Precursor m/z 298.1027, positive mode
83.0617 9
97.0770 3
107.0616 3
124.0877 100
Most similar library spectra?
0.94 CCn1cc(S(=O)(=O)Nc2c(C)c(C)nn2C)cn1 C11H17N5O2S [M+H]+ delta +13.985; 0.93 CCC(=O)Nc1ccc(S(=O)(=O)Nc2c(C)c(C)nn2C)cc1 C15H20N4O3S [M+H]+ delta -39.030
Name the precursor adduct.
[M+H]+
Anyone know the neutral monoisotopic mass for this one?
297.0947
So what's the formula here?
C13H16FN3O2S
Elucidated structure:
Cc1cc(F)ccc1S(=O)(=O)Nc1c(C)c(C)nn1C
MS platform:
Bruker timsTOF Pro 2
Which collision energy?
40 eV
Collision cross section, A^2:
162.9
